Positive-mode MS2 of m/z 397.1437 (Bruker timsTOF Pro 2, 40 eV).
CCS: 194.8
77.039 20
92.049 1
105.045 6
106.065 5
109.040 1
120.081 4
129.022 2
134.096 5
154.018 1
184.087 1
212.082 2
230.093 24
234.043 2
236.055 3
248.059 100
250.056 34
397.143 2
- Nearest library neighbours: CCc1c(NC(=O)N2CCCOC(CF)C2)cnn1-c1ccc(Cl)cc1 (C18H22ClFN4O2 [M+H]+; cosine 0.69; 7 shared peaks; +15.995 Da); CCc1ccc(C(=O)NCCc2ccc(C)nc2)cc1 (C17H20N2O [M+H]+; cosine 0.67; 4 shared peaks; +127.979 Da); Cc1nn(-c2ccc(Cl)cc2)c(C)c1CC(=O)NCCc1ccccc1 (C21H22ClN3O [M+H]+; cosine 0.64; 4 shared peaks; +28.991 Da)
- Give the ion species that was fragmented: [M+H]+
- From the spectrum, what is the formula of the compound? C21H21ClN4O2
- What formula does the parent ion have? C21H22ClN4O2+
- Structural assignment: c1(C)cccc(C)c1NC(=O)CN(C)c1cnn(-c2ccccc2)c(=O)c1Cl
